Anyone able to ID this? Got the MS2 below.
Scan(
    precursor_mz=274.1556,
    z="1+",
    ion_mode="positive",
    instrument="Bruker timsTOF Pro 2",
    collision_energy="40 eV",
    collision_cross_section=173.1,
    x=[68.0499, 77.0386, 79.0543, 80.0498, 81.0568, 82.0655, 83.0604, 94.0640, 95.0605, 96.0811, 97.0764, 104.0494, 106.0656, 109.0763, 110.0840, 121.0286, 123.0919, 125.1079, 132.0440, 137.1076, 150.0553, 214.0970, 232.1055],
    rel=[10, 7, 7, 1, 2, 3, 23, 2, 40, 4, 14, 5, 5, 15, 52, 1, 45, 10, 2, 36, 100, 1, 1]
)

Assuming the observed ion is [M+H]+, M is 274.1556 - 1.0073 = 273.1483 Da.
We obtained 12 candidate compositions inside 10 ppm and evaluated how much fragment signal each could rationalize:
C8H19N9S -0.3 ppm, 98%
C15H19N3O2 +2.2 ppm, 99%
C8H16FN9O +7.8 ppm, 73%
Product-ion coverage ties C15H19N3O2 with C8H19N9S; formula assigned as C15H19N3O2 (+2.2 ppm, RDBE 8).
Key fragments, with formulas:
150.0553 C8H8NO2+, loss of C7H12N2
137.1076 C8H13N2+, loss of C7H7NO2
125.1079 C7H13N2+, loss of C8H7NO2
123.0919 C7H11N2+, loss of C8H9NO2
110.0840 C6H10N2+, loss of C9H10NO2
109.0763 C6H9N2+, loss of C9H11NO2
97.0764 C5H9N2+, loss of C10H11NO2
95.0605 C5H7N2+, loss of C10H13NO2
83.0604 C4H7N2+, loss of C11H13NO2
Substructure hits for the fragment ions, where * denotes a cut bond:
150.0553 *CNc1ccc(C(=O)O)cc1
137.1076 *Cc1cn(C)nc1C(C)C
125.1079 *c1cn(C)nc1C(C)C
123.0919 *c1cn(C)nc1C(C)C
Confirmed: CC(C)c1nn(C)cc1CNc1ccc(C(=O)O)cc1 (C15H19N3O2).
